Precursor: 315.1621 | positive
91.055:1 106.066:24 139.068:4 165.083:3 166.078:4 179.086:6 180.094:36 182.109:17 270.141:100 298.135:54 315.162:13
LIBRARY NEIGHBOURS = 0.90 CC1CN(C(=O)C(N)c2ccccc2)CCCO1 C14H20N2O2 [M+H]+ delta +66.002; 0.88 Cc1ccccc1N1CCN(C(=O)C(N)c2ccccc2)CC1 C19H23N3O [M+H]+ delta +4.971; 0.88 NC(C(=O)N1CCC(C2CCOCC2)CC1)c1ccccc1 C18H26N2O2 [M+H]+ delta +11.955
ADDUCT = [M+H]+
CANDIDATE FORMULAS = C19H23ClN2 (-0.5 ppm), C17H19FN4O (+1.7 ppm), C18H28Cl2 (-6.3 ppm), C10H24FN4O4P (+9.2 ppm); 35 CHNOPSFCl formulas within 10 ppm
FORMULA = C17H19FN4O
PRECURSOR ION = C17H20FN4O+
GROUPS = amide, primary amine, benzene ring, pyridine, piperazine, aryl fluoride
SMILES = NC(C(=O)N1CCN(c2ccc(F)cn2)CC1)c1ccccc1
INSTRUMENT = Bruker timsTOF Pro 2
COLLISION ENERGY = 20 eV
CCS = 175.6
